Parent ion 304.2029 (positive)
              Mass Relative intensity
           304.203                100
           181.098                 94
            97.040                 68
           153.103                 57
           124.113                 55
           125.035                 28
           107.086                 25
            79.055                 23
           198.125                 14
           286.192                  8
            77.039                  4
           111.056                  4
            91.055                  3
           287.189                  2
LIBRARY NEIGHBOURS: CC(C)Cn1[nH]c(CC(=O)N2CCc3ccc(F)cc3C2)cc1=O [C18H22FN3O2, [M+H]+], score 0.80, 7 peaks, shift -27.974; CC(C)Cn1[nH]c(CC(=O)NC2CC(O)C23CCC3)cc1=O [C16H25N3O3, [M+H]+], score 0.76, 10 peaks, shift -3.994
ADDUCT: [M+H]+
CANDIDATE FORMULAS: C17H25N3O2 (+3.1 ppm), C12H25F4N3O (+7.4 ppm), C14H29N3O2S (-8.0 ppm); 11 CHNOPSFCl formulas within 10 ppm
FORMULA: C17H25N3O2
PRECURSOR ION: C17H26N3O2+
SMILES: CC(C)Cn1[nH]c(CC(=O)NC2C3C4CCC(C4)C23)cc1=O
INSTRUMENT: Bruker timsTOF Pro 2
COLLISION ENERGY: 20/40/60 eV combined
CCS: 182.0
